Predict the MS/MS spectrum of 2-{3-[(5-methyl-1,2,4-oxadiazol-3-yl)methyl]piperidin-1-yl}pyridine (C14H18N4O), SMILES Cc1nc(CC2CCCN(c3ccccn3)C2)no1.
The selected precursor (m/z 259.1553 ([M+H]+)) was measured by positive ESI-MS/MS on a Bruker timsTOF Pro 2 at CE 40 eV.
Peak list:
mz 173.1083 intensity 999 (C11H13N2+), mz 107.0616 intensity 433 (C6H7N2+), mz 121.0768 intensity 379 (C7H9N2+), mz 123.0927 intensity 334 (C7H11N2+), mz 95.0614 intensity 287 (C5H7N2+), mz 78.0347 intensity 155 (C5H4N+), mz 200.1189 intensity 149, mz 147.0931 intensity 139 (C9H11N2+), mz 133.0767 intensity 137 (C8H9N2+), mz 172.0882 intensity 136, mz 106.0660 intensity 118 (C7H8N+), mz 161.1081 intensity 113 (C10H13N2+), mz 202.1347 intensity 113, mz 159.0918 intensity 91 (C10H11N2+), mz 79.0553 intensity 87 (C6H7+), mz 145.0770 intensity 86 (C9H9N2+)
CCS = 154.8
